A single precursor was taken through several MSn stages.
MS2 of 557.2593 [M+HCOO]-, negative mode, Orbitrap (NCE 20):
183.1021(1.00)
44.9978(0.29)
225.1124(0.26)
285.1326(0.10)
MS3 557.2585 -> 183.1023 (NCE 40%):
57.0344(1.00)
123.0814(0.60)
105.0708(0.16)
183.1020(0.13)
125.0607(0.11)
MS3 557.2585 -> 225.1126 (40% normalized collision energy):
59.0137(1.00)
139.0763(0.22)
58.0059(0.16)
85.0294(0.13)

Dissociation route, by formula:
C27H41O12- -(C17H26O9)-> C10H15O3-
C27H41O12- -(C15H24O8)-> C12H17O4-
{"formula": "C26H40O10", "smiles": "CC(C)(O)C1CC=C(C(=O)OCC2OC(OC(=O)C3=CCC(C(C)(C)O)CC3)C(O)C(O)C2O)CC1", "name": "Cuniloside B", "main_family": "Myrtaceae"}
